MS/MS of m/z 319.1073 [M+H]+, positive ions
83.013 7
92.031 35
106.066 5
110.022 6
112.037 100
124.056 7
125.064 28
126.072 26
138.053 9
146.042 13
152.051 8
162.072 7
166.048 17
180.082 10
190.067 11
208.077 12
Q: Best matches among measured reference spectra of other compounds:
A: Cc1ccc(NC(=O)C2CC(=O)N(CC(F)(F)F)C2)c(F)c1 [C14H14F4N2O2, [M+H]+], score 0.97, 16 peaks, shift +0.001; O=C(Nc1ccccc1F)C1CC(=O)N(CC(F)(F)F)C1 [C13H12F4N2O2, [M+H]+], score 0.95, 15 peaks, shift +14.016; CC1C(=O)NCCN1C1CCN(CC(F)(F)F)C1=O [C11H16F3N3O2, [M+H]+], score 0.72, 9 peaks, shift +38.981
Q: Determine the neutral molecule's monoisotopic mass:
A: 318.0991
Q: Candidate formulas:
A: C14H14F4N2O2 (+2.8 ppm), C10H23ClN2O5S (-5.0 ppm), C9H17F3N4O3S (+8.4 ppm); 72 CHNOPSFCl formulas within 10 ppm
Q: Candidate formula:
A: C14H14F4N2O2
Q: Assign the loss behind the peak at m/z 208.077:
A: C3H4F3N
Q: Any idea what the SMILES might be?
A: Cc1ccc(F)c(NC(=O)C2CC(=O)N(CC(F)(F)F)C2)c1
Q: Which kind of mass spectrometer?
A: Bruker timsTOF Pro 2
Q: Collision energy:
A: 40 eV
Q: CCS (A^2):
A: 170.6
